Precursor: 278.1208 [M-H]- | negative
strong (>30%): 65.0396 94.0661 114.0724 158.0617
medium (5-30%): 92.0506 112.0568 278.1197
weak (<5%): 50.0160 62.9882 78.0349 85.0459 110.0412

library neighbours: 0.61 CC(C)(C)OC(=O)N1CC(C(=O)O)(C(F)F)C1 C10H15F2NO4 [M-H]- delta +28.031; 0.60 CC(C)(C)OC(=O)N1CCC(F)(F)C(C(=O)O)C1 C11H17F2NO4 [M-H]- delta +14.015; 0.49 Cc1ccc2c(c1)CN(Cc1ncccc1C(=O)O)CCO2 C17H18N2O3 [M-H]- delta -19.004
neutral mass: 279.1282
candidate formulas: C12H19F2NO4 (-0.5 ppm), C8H18FN7OS (+1.1 ppm), C12H23Cl2N3 (+4.2 ppm); 7 CHNOPSFCl formulas within 5 ppm
formula: C12H19F2NO4
groups: carboxylic acid; carbamate; piperidine
smiles: CC(C)(C)OC(=O)N1CCC(C)(C(=O)O)C(F)(F)C1
instrument: Orbitrap ID-X, MSn scans merged into one pseudo-MS2
collision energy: merged NCE 20/30/40/60
